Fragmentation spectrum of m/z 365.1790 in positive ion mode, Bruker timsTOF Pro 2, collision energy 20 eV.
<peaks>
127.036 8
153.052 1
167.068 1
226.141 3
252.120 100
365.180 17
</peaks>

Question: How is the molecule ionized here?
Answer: [M+H]+
Question: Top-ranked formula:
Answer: C18H22F2N4O2
Question: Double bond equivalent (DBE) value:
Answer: 9
Question: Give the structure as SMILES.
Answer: Cc1nc(CNC(=O)N2CCC(CCc3ccc(F)cc3F)CC2)no1
